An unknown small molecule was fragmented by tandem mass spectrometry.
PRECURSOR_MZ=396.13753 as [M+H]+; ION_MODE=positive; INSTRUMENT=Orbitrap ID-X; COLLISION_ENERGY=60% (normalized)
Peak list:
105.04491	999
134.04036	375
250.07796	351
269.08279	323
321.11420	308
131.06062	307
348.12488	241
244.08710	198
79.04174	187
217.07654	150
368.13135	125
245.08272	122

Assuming [M+H]+, what neutral mass results? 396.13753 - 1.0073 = 395.1303 Da.
Accurate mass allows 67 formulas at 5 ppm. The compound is C22H14FN7 (+2.0 ppm, 19 rings plus double bonds).
Here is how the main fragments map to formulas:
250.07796 C15H9FN3+, loss of C7H6N4
217.07654 C15H9N2+, loss of C7H6FN5
Suggested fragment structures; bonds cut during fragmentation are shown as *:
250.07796 *c1cnc(-c2cccnc2)nc1-c1ccccc1F
Pretty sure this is 4-(2-fluorophenyl)-5-(1-phenyl-1H-tetraazol-5-yl)-2-pyridin-3-ylpyrimidine, C22H14FN7, SMILES c1cncc(-c2ncc(-c3nnnn3-c3ccccc3)c(-c3ccccc3F)n2)c1.
